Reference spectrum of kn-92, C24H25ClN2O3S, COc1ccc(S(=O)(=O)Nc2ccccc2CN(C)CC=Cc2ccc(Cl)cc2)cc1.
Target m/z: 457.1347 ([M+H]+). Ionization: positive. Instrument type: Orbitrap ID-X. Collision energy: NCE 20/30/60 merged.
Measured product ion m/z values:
m/z (Th),relative abundance [%],Ion
115.0541,26.0,C9H7+
116.0619,34.2,C9H8+
133.0647,3.3,
143.0603,2.1,
151.0309,100.0,C9H8Cl+
180.0810,10.2,
181.0889,3.4,
212.1074,12.1,
457.1351,7.0,C24H26ClN2O3S+
